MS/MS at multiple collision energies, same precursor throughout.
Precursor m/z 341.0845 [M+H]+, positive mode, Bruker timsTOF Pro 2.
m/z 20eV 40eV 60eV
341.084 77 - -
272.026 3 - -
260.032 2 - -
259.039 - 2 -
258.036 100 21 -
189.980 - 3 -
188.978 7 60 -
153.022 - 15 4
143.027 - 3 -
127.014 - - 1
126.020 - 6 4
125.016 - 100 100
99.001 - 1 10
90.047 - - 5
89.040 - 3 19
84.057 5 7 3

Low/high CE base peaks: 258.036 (C11H13ClNO2S+) / 125.016 (C7H6Cl+).
Q: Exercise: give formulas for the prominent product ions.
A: 258.036 C11H13ClNO2S+, 188.978 C7H6ClO2S+, 153.022 C5H5N4S+, 125.016 C7H6Cl+, 89.040 C7H5+
Q: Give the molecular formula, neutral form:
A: C14H17ClN4O2S
Q: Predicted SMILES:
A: Cc1ccc(S(=O)(=O)N2CCCC2c2nncn2C)cc1Cl
Q: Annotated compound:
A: 3-[1-(3-chloro-4-methylbenzenesulfonyl)pyrrolidin-2-yl]-4-methyl-4H-1,2,4-triazole
